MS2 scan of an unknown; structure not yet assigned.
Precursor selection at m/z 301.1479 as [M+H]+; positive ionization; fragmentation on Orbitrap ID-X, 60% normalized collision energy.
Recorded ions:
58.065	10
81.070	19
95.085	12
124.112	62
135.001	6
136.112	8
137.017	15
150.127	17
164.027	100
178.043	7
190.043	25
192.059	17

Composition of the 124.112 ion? C8H14N+. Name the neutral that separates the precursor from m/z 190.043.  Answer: C7H13N. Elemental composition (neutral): C16H20N4S. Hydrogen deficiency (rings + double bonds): 9. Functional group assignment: tertiary amine, pyridine, pyrrolidine, thiazole. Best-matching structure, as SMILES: c1cc2sc(N3CC(N4CC5CCCC5C4)C3)nc2cn1.
